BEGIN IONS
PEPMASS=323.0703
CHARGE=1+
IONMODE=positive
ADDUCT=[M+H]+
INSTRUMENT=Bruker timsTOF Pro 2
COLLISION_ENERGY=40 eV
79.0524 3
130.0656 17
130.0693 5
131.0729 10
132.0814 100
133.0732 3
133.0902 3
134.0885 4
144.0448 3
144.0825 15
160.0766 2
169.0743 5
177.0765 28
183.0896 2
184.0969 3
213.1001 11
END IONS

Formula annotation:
C14H14N2O5S
Give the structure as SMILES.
S(=O)(=O)(Cc1ccon1)N1CCC(C(=O)O)c2ccccc21
